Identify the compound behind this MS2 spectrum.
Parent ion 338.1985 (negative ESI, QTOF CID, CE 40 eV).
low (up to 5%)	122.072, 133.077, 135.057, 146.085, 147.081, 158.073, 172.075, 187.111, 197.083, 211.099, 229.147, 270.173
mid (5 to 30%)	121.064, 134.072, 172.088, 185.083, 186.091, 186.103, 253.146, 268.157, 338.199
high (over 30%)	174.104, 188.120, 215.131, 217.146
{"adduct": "[M-H]-", "formula": "C19H25N5O", "groups": "tertiary amine; pyrrolidine", "smiles": "c1nc(C2CC2)oc1CN1CC(c2nc(C3CC3)n[nH]2)C(C2CC2)C1"}
